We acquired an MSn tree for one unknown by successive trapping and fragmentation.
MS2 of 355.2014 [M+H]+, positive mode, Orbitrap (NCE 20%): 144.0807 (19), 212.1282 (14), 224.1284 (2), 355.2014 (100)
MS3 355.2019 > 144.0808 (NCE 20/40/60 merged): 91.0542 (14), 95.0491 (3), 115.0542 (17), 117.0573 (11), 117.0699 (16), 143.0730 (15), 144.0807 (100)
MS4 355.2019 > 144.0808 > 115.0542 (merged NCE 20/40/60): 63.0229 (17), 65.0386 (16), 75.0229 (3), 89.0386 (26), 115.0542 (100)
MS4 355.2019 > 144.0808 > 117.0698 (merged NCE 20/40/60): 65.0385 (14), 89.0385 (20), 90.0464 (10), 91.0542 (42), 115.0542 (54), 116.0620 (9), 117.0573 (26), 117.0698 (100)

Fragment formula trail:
C21H27N2O3+ -(C11H17NO3)-> C10H10N+ -(CH3N)-> C9H7+
C21H27N2O3+ -(C11H17NO3)-> C10H10N+ -(CHN)-> C9H9+
Formula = C21H26N2O3
Np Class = Alkaloids; Tryptophan alkaloids
Smiles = COC(=O)C1C(O)CCC2CN3CCc4c([nH]c5ccccc45)C3CC21
